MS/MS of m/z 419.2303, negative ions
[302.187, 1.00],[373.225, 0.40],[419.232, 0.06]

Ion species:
[M+HCOO]-
Assigned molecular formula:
C20H30N4O3
Molecular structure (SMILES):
CCNC(=O)N1CCN(C(=O)c2ccc(CNC(=O)C(C)(C)C)cc2)CC1
MS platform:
Bruker timsTOF Pro 2
CE:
stepped 20/40/60 eV
Collision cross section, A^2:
202.2
